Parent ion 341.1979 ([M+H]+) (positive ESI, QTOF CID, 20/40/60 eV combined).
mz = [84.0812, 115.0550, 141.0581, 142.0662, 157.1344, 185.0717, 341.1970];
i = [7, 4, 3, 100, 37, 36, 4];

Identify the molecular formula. C19H24N4O2. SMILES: CC(=O)N(C)C1CCN(C(=O)NCc2cccc3cccnc23)CC1.
